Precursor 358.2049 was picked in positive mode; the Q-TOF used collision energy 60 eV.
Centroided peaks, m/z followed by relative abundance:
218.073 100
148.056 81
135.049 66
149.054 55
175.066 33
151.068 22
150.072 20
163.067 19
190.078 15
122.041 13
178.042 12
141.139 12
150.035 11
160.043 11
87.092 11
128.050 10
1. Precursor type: [M+H]+
2. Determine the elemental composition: C19H24FN5O
3. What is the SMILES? Cc1cc(NC(=O)N2CCN(CC3CC3)CC2)nn1-c1cccc(F)c1
4. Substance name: 4-(cyclopropylmethyl)-N-[1-(3-fluorophenyl)-5-methyl-1H-pyrazol-3-yl]piperazine-1-carboxamide
